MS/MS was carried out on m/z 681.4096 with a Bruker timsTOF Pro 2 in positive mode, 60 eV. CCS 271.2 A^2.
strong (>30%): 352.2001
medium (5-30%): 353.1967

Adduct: [2M+Na]+
Neutral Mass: 329.2103
Formula: C19H27N3O2
Fragments: 352.2001 C19H27N3NaO2+
Rdbe: 8
